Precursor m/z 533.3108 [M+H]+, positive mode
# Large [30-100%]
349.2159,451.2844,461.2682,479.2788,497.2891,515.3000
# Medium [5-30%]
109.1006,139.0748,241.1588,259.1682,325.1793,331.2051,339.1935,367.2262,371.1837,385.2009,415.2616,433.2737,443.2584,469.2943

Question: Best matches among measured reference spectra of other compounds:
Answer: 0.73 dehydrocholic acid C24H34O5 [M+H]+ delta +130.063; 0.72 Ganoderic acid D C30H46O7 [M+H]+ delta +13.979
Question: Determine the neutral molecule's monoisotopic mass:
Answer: 532.3036
Question: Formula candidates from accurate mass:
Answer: C24H42F6N4S (+0.2 ppm), C30H44O8 (-0.2 ppm), C30H48Cl2F2O (-2.8 ppm), C21H43F3N6O4S (+3.1 ppm), C32H46F2S2 (+4.9 ppm); 103 CHNOPSFCl formulas within 5 ppm
Question: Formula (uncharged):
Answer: C30H44O8
Question: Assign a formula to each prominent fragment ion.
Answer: 515.3000 C30H43O7+; 497.2891 C30H41O6+; 479.2788 C30H39O5+; 461.2682 C30H37O4+; 451.2844 C29H39O4+
Question: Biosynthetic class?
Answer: Terpenoids / Triterpenoids / Lanostane, Tirucallane and Euphane triterpenoids
Question: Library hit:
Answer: Ganoderic Acid G
Question: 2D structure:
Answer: CC(CC(=O)CC(C)C1CC(=O)C2(C)C3=C(C(=O)C(O)C12C)C1(C)CCC(O)C(C)(C)C1CC3O)C(=O)O
Question: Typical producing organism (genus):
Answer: Ganoderma
Question: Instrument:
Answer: Orbitrap ID-X
Question: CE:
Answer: NCE 20
